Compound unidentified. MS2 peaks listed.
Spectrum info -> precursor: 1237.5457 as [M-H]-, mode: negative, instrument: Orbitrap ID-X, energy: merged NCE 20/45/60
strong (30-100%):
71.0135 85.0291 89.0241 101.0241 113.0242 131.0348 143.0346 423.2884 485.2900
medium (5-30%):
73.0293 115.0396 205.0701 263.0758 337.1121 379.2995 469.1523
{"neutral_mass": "1238.5568", "precursor_ion": "C57H89O29-", "fragments": "337.1121 C13H21O10-, 143.0346 C6H7O4-, 131.0348 C5H7O4-, 113.0242 C5H5O3-, 101.0241 C4H5O3-, 89.0241 C3H5O3-, 85.0291 C4H5O2-, 71.0135 C3H3O2-", "diagnostic_ions": "113.0242 = hexuronic-acid or hexose ring fragment", "formula": "C57H90O29", "rdbe": "13", "class": "Terpene glycosides", "np_class": "Terpenoids; Triterpenoids; Oleanane triterpenoids", "groups": "carboxylic acid; ester; alcohol; glycoside", "smiles": "CC1OC(OC2C(OC(=O)C34CCC(C)(C)CC3C3=CCC5C6(C)CC(O)C(OC7OC(CO)C(O)C(O)C7O)C(CO)(C(=O)O)C6CCC5(C)C3(C)CC4O)OCC(O)C2O)C(O)C(O)C1OC1OCC(O)C(OC2OCC(O)(CO)C2O)C1O", "name": "Platyconic acid A"}
